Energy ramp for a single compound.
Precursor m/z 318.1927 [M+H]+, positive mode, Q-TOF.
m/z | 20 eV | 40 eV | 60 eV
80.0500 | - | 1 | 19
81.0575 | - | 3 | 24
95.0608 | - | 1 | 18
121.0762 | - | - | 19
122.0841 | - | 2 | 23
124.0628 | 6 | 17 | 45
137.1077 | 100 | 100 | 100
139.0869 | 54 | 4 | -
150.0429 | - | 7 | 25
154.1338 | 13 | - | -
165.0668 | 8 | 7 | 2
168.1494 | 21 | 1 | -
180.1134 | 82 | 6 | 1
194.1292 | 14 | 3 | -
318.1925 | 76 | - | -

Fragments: 180.1134 C9H14N3O+; 154.1338 C8H16N3+; 139.0869 C7H11N2O+; 137.1077 C8H13N2+; 122.0841 C7H10N2+; 121.0762 C7H9N2+; 95.0608 C5H7N2+; 81.0575 C5H7N+
Formula: C16H23N5O2
Name: 1-(2-methoxy-5-methylpyridin-3-yl)-3-[2-(1,3,5-trimethyl-1H-pyrazol-4-yl)ethyl]urea
Smiles: COc1ncc(C)cc1NC(=O)NCCc1c(C)nn(C)c1C
